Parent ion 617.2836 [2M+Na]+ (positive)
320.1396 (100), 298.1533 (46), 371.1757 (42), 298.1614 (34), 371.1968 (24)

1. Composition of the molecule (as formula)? C17H19N3O2
2. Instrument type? Bruker timsTOF Pro 2
3. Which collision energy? 40 eV
4. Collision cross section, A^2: 240.1
